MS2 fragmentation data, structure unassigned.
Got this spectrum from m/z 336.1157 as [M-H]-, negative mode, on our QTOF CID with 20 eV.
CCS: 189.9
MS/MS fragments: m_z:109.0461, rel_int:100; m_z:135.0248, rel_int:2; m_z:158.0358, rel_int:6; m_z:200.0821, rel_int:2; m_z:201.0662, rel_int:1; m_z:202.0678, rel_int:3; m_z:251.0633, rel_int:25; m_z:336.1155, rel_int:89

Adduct [M-H]- -> M = 336.1157 + 1.0073 = 337.1230 Da
59 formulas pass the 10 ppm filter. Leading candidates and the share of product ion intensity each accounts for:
C19H16FN3O2 +1.0 ppm, 100%
C12H16FN9S -1.1 ppm, 100%
C16H17F2N3O3 -2.4 ppm, 100%
The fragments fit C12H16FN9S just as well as C19H16FN3O2, but the true formula is C19H16FN3O2 (+1.0 ppm, RDBE 13).
Main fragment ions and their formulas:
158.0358 C8H4N3O-, loss of C11H11FO
109.0461 C7H6F-, loss of C12H9N3O2
Identified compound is N-[3-(5-cyclopropyl-1,2,4-oxadiazol-3-yl)phenyl]-2-(3-fluorophenyl)acetamide; C19H16FN3O2; c1cc(F)cc(CC(=O)Nc2cccc(-c3noc(C4CC4)n3)c2)c1
